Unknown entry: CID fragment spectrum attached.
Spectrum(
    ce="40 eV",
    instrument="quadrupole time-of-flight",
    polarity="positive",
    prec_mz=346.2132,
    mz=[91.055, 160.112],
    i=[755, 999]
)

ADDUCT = [M+H]+
FORMULA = C19H27N3O3
GROUPS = amide, tertiary amine, benzene ring, morpholine, pyrrolidine
SMILES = O=C(NCCC(=O)N1CCOCC1)C1CCCN1Cc1ccccc1
